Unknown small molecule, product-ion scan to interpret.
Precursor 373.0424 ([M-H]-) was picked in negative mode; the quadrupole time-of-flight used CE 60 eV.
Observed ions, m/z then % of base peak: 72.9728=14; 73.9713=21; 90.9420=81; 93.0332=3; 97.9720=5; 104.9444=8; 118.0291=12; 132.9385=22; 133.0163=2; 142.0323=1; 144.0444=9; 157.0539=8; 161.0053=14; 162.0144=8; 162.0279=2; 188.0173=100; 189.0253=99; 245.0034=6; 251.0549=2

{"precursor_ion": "C18H14ClN2O3S-", "formula": "C18H15ClN2O3S", "smiles": "CC(NC(=O)c1snc(O)c1Cl)c1ccc(Oc2ccccc2)cc1"}
